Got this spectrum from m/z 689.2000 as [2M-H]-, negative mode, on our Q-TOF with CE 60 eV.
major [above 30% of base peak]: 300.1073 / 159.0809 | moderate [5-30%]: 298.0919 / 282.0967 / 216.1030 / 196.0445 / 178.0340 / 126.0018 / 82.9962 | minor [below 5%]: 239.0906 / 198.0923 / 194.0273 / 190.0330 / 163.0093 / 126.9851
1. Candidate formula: C18H19NO4S
2. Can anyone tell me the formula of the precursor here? C36H37N2O8S2-
3. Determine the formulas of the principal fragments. 300.1073 C17H18NO2S-, 298.0919 C17H16NO2S-, 282.0967 C17H16NOS-, 196.0445 C9H10NO2S-, 178.0340 C9H8NOS-, 159.0809 C11H11O-, 126.0018 C5H4NOS-, 82.9962 C4H3S-
4. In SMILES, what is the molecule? O=C(NCC1(CO)CCC1c1ccccc1)c1csc(C(=O)O)c1
